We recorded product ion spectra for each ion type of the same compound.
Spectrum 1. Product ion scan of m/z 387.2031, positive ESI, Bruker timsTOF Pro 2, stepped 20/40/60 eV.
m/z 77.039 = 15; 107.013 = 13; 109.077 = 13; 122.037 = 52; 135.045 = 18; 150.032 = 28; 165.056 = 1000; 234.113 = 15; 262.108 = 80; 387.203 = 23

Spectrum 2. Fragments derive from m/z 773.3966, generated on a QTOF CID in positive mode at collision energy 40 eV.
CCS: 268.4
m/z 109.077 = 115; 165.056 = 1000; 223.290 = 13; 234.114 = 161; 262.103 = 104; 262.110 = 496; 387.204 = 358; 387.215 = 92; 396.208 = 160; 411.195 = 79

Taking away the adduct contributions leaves 386.1958 from 387.2031 as [M+H]+, 386.1947 from 773.3966 as [2M+H]+.
Which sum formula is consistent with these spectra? C20H26N4O4
What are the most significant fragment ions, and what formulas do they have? from the [M+H]+ precursor, 262.108 C14H16NO4+, 165.056 C9H9O3+
Identified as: 1-(2,4-dimethoxybenzoyl)-N-[(1,3-dimethyl-1H-pyrazol-5-yl)methyl]pyrrolidine-2-carboxamide
Connectivity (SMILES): COc1ccc(C(=O)N2CCCC2C(=O)NCc2cc(C)nn2C)c(OC)c1
